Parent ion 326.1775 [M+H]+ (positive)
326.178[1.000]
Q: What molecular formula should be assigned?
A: C18H20FN5
Q: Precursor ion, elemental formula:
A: C18H21FN5+
Q: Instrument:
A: Orbitrap ID-X
Q: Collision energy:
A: NCE 15%
